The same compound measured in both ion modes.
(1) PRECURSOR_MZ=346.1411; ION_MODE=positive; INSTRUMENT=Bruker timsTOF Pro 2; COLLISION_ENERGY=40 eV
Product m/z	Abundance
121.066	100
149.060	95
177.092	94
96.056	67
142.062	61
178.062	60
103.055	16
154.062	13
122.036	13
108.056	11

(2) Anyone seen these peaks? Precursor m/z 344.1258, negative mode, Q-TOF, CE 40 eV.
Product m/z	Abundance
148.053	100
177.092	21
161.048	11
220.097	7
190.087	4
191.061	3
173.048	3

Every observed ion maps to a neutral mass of 345.1338 from 346.1411 as [M+H]+; 345.1331 from 344.1258 as [M-H]-.
FORMULA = C17H19N3O5
FRAGMENTS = from the [M-H]- precursor, 220.097 C12H14NO3-, 190.087 C11H12NO2-, 177.092 C11H13O2-, 161.048 C9H7NO2-, 148.053 C7H6N3O-
SMILES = CCOc1ccc2c(c1)CC(C(=O)Nc1ccn(CC(=O)O)n1)CO2
